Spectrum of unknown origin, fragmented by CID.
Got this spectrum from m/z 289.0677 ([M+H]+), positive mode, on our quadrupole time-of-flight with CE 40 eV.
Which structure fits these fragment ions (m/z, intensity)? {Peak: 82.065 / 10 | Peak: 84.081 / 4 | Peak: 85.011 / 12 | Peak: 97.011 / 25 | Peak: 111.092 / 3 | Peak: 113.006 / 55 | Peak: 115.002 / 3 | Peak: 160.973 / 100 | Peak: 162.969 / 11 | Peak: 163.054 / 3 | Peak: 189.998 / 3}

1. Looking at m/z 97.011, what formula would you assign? C5H5S+
2. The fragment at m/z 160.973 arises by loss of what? C6H12N2O
3. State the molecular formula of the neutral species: C11H16N2O3S2
4. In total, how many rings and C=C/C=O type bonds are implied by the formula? 5
5. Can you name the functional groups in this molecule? amide; sulfonamide; piperidine; thiophene
6. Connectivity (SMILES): Cc1ccc(S(=O)(=O)N2CCC(C(N)=O)CC2)s1
